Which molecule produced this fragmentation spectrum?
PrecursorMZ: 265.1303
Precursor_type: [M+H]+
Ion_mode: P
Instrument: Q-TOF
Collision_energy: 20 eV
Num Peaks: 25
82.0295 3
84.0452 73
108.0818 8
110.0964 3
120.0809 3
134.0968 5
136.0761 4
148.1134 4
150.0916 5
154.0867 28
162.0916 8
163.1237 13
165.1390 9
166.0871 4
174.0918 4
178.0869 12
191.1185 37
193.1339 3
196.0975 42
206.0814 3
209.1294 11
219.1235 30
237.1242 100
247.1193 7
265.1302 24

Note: [M+H]+ assumed; M = 265.1303 - 1.0073 = 264.1230 Da.
13 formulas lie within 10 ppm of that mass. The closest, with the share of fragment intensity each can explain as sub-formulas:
C9H17FN4O4 -1.4 ppm, 71%
C12H16N4O3 +3.0 ppm, 92%
C7H17ClN8O +6.2 ppm, 74%
The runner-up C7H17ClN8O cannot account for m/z 120.0809, which C12H16N4O3 explains as C8H10N+.
Scoring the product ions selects C12H16N4O3 (mass error +3.0 ppm, RDBE 7).
Peak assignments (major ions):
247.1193 C12H15N4O2+, loss of water (H2O)
219.1235 C11H15N4O+, loss of formic acid (or H2O + CO) (CH2O2)
154.0867 C8H12NO2+, loss of C4H5N3O
150.0916 C9H12NO+, loss of C3H5N3O2
136.0761 C8H10NO+, loss of C4H7N3O2
108.0818 C7H10N+, loss of C5H7N3O3
84.0452 C4H6NO+, loss of C8H11N3O2
Compound: Cn1cc(C(=O)N2CCC3(C(=O)O)CCCC23)nn1; Formula: C12H16N4O3
